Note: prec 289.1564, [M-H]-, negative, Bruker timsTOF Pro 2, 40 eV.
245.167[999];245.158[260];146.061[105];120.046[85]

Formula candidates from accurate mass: C9H22N8OS (-0.2 ppm), C13H23FN2O4 (-1.8 ppm), C16H22N2O3 (+2.2 ppm), C14H24F2N2S (+2.9 ppm), C16H22F4 (-7.2 ppm); 14 CHNOPSFCl formulas within 10 ppm. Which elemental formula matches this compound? C16H22N2O3. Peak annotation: 245.167 C15H21N2O-, 146.061 C9H8NO-, 120.046 C7H6NO-. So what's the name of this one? 4-[(2-amino-1-cyclohexylethyl)carbamoyl]benzoic acid. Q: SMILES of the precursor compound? NCC(NC(=O)c1ccc(C(=O)O)cc1)C1CCCCC1.
